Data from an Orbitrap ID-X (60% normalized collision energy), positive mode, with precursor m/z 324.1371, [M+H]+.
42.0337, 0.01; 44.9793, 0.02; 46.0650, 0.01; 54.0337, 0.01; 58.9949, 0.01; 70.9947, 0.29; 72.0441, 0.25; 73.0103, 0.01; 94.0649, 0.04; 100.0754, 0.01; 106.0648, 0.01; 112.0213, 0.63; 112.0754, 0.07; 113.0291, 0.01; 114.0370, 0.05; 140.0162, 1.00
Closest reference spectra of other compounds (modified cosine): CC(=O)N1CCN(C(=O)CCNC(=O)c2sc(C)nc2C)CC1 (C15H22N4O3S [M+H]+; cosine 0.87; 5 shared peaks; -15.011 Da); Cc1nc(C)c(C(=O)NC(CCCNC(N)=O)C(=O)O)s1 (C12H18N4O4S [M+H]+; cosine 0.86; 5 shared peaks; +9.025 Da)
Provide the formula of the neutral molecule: C15H21N3O3S
Top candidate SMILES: c1(C(=O)N2C(C(=O)N(C)C)CC3OCCC32)sc(C)nc1C
